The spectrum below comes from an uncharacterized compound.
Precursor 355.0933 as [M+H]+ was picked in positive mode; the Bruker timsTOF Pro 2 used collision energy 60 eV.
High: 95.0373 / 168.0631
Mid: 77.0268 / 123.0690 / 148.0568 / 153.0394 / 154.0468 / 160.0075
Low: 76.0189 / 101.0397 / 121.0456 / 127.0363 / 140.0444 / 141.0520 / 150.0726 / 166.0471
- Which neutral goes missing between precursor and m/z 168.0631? C7H9NO3S
- Top-ranked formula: C16H16F2N2O3S
- Structure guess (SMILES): CCOc1ccc(S(=O)(=O)N2CCCc3cc(F)c(F)cc32)cn1
